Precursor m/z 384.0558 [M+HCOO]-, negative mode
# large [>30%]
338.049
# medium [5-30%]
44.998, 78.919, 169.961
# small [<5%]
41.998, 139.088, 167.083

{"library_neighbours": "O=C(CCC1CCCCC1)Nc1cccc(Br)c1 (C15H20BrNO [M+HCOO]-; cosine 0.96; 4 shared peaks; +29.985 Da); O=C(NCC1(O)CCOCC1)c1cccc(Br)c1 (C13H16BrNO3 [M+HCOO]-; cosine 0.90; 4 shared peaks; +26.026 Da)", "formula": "C14H18BrN3O2", "precursor_ion": "C15H19BrN3O4-", "fragments": "338.049 C14H17BrN3O2-; 169.961 C6H5BrN-; 78.919 Br-", "groups": "amide, tertiary amine, benzene ring, piperidine, aryl bromide", "smiles": "NC(=O)C1CCN(CC(=O)Nc2ccc(Br)cc2)CC1", "instrument": "Orbitrap ID-X, MSn scans merged into one pseudo-MS2", "collision_energy": "NCE 15/20/40/60 merged"}
